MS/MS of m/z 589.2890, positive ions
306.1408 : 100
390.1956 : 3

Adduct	[2M+Na]+
Neutral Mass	283.1496
Formula	C14H19F2N3O
Instrument	Bruker timsTOF Pro 2
Collision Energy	20/40/60 eV combined
Ccs	240.0
